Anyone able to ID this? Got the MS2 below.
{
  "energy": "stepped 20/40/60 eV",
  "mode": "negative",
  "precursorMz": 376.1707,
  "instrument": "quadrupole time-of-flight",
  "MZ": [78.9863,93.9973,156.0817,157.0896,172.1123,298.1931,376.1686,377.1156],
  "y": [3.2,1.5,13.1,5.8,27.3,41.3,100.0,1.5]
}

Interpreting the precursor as [M-H]- gives M = 376.1707 + 1.0073, i.e. 377.1780 Da.
Against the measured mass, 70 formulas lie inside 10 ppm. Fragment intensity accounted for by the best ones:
C10H29FN7O3PS +1.5 ppm, 98%
C19H27N3O3S +1.8 ppm, 98%
C15H26F2N5O2P -3.3 ppm, 98%
C13H28N7O2PS +4.5 ppm, 98%
C17H24FN7S -4.8 ppm, 93%
Tie-break: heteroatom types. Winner C19H27N3O3S (+1.8 ppm, RDBE 8); runner-up C15H26F2N5O2P needs more element kinds.
My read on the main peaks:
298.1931 C18H24N3O-, loss of CH2O2S
172.1123 C12H14N-, loss of C7H12N2O3S
157.0896 C11H11N-, loss of C8H15N2O3S
156.0817 C11H10N-, loss of C8H16N2O3S
78.9863 CH3O2S-, loss of C18H23N3O
Fragment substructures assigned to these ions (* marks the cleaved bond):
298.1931 *N1CCCC(NC(=O)c2cc3ccc(C(C)(C)C)cc3[nH]2)C1
172.1123 *c1cc2ccc(C(C)(C)C)cc2[nH]1
78.9863 *S(C)(=O)=O
The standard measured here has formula C19H27N3O3S and structure CC(C)(C)c1ccc2cc(C(=O)NC3CCCN(S(C)(=O)=O)C3)[nH]c2c1.
